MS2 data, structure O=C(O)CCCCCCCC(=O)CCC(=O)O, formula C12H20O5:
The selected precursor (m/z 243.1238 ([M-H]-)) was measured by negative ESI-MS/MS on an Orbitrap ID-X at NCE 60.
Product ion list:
71.0498 91
97.0291 81
97.0655 61
110.0369 100
125.0968 51
136.0526 44
163.1125 38
207.1019 87
